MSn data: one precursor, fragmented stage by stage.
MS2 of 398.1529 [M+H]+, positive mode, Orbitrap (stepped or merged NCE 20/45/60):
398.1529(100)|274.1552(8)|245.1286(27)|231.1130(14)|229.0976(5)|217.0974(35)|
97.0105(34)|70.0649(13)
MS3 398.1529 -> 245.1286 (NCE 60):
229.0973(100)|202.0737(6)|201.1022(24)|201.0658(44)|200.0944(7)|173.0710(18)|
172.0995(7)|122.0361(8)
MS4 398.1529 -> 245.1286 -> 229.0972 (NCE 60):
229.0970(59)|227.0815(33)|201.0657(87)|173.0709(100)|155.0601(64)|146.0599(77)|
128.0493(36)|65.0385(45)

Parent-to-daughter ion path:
C21H24N3O3S+ -(C7H7NOS)-> C14H17N2O2+ -(CH4)-> C13H13N2O2+
{"formula": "C21H23N3O3S", "smiles": "C1CCN(C(=O)Cc2cccs2)Cc2cc(-c3ccc(OC)c(OC)c3)nn21"}
